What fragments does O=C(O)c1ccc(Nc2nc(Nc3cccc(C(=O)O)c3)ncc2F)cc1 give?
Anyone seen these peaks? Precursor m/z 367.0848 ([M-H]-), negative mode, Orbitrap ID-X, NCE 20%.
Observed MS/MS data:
> 117.0453 (rel. int. 0.07)
> 203.0732 (rel. int. 0.05)
> 279.1041 (rel. int. 0.23)
> 323.0935 (rel. int. 0.48)
> 349.0728 (rel. int. 0.03)
> 367.0832 (rel. int. 1.00)
